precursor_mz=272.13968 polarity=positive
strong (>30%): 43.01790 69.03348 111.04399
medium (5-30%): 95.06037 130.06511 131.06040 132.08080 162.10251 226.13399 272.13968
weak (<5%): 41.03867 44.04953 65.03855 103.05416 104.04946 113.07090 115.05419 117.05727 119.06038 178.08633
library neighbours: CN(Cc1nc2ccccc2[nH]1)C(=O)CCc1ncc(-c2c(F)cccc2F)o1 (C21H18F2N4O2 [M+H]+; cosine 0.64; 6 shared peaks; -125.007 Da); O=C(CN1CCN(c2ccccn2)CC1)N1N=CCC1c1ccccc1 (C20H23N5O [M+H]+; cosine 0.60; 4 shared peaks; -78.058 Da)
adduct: [M+H]+
formula: C15H17N3O2
fragments: 226.13399 C14H16N3+, 162.10251 C9H12N3+, 131.06040 C8H7N2+, 119.06038 C7H7N2+, 111.04399 C6H7O2+, 69.03348 C4H5O+, 43.01790 C2H3O+
smiles: CC1=C(C(=O)N(C)Cc2nc3ccccc3[nH]2)CCO1
instrument: Orbitrap ID-X, MSn scans merged into one pseudo-MS2
collision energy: NCE 20/30/40/60 merged
